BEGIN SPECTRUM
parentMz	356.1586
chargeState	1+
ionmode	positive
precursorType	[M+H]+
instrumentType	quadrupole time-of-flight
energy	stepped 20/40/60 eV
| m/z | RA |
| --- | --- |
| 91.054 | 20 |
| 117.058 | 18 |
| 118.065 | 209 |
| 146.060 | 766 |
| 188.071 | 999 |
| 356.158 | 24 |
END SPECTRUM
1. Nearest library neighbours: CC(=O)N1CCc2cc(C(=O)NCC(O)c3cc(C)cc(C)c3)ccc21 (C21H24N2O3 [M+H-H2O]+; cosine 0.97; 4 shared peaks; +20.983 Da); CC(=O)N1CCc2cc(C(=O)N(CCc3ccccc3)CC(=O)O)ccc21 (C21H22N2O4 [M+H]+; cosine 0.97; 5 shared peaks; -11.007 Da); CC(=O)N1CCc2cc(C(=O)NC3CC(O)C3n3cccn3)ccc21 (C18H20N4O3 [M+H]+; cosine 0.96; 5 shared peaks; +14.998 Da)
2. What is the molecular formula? C17H20F3N3O2
3. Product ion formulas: 188.071 C11H10NO2+; 146.060 C9H8NO+; 118.065 C8H8N+
4. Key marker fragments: 91.054 = benzyl/tropylium
5. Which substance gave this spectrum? 1-{5-[5-amino-2-(trifluoromethyl)piperidine-1-carbonyl]-2,3-dihydro-1H-indol-1-yl}ethan-1-one
6. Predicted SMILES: CC(=O)N1CCc2cc(C(=O)N3CC(N)CCC3C(F)(F)F)ccc21
